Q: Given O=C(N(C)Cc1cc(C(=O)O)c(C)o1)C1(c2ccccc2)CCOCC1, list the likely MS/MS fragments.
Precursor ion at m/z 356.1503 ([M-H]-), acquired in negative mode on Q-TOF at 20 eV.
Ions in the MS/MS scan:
312.162:100 161.098:30 218.117:23 316.094:3
CCS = 202.7
